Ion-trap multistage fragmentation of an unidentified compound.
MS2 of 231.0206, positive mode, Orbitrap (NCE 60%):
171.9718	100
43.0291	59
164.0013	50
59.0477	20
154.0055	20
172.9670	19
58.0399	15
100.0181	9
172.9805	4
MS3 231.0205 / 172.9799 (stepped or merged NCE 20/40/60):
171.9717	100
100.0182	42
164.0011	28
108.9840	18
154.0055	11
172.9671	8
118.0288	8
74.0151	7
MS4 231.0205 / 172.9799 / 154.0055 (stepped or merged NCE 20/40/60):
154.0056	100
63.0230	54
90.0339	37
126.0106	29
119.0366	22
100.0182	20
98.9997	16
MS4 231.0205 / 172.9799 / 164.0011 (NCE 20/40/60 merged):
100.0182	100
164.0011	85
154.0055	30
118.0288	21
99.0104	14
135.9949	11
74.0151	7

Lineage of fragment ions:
C8H9Cl2N4+, minus CH4N3 gives C7H5Cl2N+
Precursor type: [M+H]+. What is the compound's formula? C8H8Cl2N4. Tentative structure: NC(N)=NN=Cc1c(Cl)cccc1Cl. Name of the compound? guanabenz.
